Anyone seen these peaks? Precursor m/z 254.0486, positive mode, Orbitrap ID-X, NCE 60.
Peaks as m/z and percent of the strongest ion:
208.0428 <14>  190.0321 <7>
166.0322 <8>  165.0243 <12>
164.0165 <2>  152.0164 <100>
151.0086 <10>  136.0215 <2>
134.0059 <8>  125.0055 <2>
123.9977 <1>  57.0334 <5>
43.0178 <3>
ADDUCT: [M+H]+
NEUTRAL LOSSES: CH2O2 (formic acid (or H2O + CO)) to 208.0428
FORMULA: C11H11NO4S
SMILES: CC(O)(Cn1ccc2sccc2c1=O)C(=O)O
